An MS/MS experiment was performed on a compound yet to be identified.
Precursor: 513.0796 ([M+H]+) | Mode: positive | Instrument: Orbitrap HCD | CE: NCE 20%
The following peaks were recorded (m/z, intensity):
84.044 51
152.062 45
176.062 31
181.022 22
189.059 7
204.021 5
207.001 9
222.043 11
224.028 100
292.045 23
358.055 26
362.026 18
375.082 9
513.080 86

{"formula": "C24H16Cl2F2N6O", "smiles": "CC1=C(C(=O)Nc2cc3cn[nH]c3cc2F)C(c2ccc(Cl)cc2F)N=C(c2ccnc(Cl)c2)N1"}
